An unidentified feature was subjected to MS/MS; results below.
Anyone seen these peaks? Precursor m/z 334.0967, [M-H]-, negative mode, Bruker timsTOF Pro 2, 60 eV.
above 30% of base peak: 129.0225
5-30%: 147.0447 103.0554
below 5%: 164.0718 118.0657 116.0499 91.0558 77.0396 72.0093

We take [M-H]-, so the intact neutral weighs 334.0967 + 1.0073 = 335.1040 Da.
71 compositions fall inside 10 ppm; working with C16H18ClN3O3 (+0.9 ppm; RDBE 9).
Main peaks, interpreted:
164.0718 C9H10NO2-, loss of C7H7ClN2O
147.0447 C9H7O2-, loss of C7H10ClN3O
129.0225 C5H6ClN2-, loss of C11H11NO3
103.0554 C8H7-, loss of C8H10ClN3O3
72.0093 C2H2NO2-, loss of C14H15ClN2O
So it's Cc1nn(CC(=O)NC(Cc2ccccc2)C(=O)O)c(C)c1Cl, which fits C16H18ClN3O3.
